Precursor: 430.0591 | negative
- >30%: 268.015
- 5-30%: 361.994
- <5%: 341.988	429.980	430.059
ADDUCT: [M-H]-
NEUTRAL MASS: 431.0664
FORMULA: C19H12F3N5O2S
FRAGMENTS: 268.015 C11H5F3N3S-
RDBE: 15
SMILES: O=C(NN=Cc1cccc(O)c1)c1cc2nc(-c3cccs3)cc(C(F)(F)F)n2n1
INSTRUMENT: Orbitrap ID-X
COLLISION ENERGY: 20% (normalized)
